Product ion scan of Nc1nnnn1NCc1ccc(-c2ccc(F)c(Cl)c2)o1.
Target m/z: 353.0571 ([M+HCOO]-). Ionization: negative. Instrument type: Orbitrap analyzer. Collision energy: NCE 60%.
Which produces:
    84.031 = 1.00
    44.998 = 0.48
    42.009 = 0.13
